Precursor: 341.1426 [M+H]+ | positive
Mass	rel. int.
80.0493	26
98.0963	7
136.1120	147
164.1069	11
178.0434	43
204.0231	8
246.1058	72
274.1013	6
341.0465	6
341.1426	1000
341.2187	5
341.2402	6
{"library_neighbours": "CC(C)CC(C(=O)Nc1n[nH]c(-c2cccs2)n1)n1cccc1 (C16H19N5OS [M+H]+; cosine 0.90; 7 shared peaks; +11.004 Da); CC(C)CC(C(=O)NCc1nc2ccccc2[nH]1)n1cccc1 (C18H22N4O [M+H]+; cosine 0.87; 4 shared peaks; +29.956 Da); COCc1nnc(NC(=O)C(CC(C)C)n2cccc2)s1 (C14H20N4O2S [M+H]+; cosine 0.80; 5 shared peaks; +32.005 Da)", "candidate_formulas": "C17H22ClFN2O2 (-0.2 ppm), C18H20N4OS (-1.3 ppm), C11H17FN10S (+3.2 ppm); 29 CHNOPSFCl formulas within 5 ppm", "formula": "C18H20N4OS", "groups": "amide; pyridine; thiazole", "smiles": "CC(C)CC(C(=O)Nc1nc(-c2cccnc2)cs1)n1cccc1", "instrument": "Orbitrap ID-X", "collision_energy": "NCE 20%"}
